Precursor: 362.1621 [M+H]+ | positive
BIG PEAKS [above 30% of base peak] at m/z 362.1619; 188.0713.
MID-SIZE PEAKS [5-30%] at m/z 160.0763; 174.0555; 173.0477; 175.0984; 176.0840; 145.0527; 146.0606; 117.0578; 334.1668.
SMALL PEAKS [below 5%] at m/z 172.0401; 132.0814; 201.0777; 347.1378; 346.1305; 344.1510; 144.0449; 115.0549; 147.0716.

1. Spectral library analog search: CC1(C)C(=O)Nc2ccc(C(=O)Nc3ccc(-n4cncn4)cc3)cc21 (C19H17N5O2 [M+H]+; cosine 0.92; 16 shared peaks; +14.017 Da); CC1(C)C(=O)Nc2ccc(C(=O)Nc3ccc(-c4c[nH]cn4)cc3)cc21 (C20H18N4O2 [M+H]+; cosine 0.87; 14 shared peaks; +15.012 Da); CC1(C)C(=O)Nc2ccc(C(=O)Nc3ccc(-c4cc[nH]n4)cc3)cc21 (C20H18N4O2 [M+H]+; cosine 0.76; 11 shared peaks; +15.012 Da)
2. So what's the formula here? C20H19N5O2
3. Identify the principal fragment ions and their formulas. 334.1668 C19H20N5O+; 188.0713 C11H10NO2+; 175.0984 C9H11N4+; 174.0555 C10H8NO2+; 172.0401 C10H6NO2+; 160.0763 C10H10NO+; 146.0606 C9H8NO+; 117.0578 C8H7N+
4. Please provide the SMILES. c1(-c2ccc(NC(=O)c3ccc4c(c3)C(C)(C)C(=O)N4)cc2)nc(C)n[nH]1
5. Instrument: Bruker timsTOF Pro 2
6. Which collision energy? 20/40/60 eV combined
7. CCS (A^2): 204.4
